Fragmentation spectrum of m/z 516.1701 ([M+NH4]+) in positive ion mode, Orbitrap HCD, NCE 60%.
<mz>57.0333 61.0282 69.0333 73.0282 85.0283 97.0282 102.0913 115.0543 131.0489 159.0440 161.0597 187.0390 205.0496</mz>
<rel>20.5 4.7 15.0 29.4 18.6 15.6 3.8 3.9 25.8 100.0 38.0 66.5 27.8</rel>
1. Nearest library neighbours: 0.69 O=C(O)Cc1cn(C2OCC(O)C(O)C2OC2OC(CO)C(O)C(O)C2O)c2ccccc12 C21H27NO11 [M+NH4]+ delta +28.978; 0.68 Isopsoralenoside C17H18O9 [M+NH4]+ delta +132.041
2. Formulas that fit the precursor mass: C17H26ClF2N6O5P (+0.8 ppm), C15H22F4N10OS2 (+1.4 ppm), C22H25F3N4O2S2 (-1.7 ppm), C22H26O13 (-2.1 ppm); 239 CHNOPSFCl formulas within 5 ppm
3. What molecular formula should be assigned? C22H26O13
4. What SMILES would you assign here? O=C(O)c1cc(OC2OC(COC3OCC(O)C(O)C3O)C(O)C(O)C2O)c2ccccc2c1O
